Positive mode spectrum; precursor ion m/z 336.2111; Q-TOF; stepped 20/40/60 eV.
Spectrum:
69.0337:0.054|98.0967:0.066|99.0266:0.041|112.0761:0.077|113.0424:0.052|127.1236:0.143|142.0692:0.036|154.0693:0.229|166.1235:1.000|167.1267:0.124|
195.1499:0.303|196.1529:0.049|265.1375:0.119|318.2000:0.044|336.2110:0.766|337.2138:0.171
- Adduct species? [M+H]+
- Neutral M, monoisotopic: 335.2031
- Chemical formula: C18H29N3OS
- Detected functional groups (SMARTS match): amide; tertiary amine; piperazine; thiazole
- Candidate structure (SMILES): CC(C)(C)c1csc(CN2CCN(C(=O)C3CC3)CC2(C)C)n1
- Library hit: 1-[(4-tert-butyl-1,3-thiazol-2-yl)methyl]-4-cyclopropanecarbonyl-2,2-dimethylpiperazine
